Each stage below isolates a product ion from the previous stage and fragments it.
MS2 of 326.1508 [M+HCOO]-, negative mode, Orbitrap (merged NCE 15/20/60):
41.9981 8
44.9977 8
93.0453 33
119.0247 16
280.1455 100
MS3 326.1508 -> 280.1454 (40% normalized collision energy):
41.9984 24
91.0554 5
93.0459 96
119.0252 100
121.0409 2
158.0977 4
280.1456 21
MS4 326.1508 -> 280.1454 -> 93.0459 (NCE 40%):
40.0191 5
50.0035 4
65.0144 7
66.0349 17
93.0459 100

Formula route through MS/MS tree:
C18H20N3O3- -(CH2O2)-> C17H18N3O- -(C12H13NO)-> C5H5N2-
{"formula": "C17H19N3O", "smiles": "O=C(Nc1ccncc1)N1CCC(Cc2ccccc2)C1"}
